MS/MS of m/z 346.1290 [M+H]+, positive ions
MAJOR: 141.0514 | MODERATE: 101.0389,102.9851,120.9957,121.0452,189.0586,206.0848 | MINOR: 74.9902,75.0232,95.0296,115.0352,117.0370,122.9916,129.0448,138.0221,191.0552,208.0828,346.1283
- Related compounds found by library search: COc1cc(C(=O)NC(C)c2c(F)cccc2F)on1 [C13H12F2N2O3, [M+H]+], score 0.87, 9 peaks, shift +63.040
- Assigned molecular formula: C16H21F2NO3S
- Annotation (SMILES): CC(NC(=O)CCS(=O)(=O)C1CCCC1)c1ccc(F)cc1F
- What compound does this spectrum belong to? 3-(cyclopentanesulfonyl)-N-[1-(2,4-difluorophenyl)ethyl]propanamide
- Instrument: Bruker timsTOF Pro 2
- Which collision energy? stepped 20/40/60 eV
- Collision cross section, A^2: 181.7
